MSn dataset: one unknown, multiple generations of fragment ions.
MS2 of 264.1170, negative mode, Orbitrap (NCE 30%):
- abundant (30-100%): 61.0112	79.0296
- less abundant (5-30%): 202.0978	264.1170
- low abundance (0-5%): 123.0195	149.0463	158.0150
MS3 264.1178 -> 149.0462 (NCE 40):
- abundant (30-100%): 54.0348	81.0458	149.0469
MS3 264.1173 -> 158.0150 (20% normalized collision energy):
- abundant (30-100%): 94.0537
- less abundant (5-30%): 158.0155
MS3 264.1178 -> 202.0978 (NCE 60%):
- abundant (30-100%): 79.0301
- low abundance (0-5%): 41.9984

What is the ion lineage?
C13H18N3OS- -(C2H6S)-> C11H12N3O-
1. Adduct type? [M-H]-
2. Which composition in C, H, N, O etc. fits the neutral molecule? C13H19N3OS
3. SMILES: CCSC1CCCC(NC(=O)c2cncnc2)C1
